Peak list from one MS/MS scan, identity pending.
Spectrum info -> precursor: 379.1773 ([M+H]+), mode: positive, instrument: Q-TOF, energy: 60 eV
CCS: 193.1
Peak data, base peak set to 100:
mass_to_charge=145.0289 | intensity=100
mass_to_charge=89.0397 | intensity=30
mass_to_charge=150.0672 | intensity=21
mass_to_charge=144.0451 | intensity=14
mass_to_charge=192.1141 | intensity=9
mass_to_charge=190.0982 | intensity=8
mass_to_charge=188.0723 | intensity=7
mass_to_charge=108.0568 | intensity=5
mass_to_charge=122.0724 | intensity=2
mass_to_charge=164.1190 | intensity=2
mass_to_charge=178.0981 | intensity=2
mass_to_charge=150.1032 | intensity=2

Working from [M+H]+: M = 379.1773 - 1.0073 = 378.1700 Da.
Even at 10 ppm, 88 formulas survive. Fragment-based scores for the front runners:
C14H22N10OS +0.4 ppm, 100%
C18H23FN4O4 -0.8 ppm, 100%
C19H27N2O4P -2.2 ppm, 100%
C21H22N4O3 +2.2 ppm, 100%
C20H27ClN2O3 -2.6 ppm, 100%
Coverage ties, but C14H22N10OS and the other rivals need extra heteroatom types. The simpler C21H22N4O3 is right (+2.2 ppm; RDBE 13).
Can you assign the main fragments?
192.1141 C10H14N3O+, loss of C11H9NO2
190.0982 C10H12N3O+, loss of C11H11NO2
188.0723 C11H10NO2+, loss of C10H13N3O
150.0672 C7H8N3O+, loss of C14H15NO2
145.0289 C9H5O2+, loss of C12H18N4O
144.0451 C9H6NO+, loss of C12H17N3O2
108.0568 C5H6N3+, loss of C16H17NO3
89.0397 C7H5+, loss of C14H18N4O3
The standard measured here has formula C21H22N4O3 and structure O=C(c1cc2ccccc2o1)N1CCOC(c2ccnc(N3CCCC3)n2)C1.
Alternative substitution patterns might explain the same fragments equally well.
